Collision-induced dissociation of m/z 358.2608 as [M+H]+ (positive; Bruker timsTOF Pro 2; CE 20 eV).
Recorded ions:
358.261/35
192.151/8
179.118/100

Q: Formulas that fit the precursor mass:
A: C12H33ClFN9 (+1.1 ppm), C20H31N5O (+1.9 ppm), C18H36N3O2P (-2.8 ppm), C20H36FNOS (+9.4 ppm), C12H32FN7O4 (+9.9 ppm); 12 CHNOPSFCl formulas within 10 ppm
Q: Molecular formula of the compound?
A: C20H31N5O
Q: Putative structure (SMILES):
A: CN(Cc1noc2c1CCCC2)CC1CCCN(C)C1c1ccnn1C
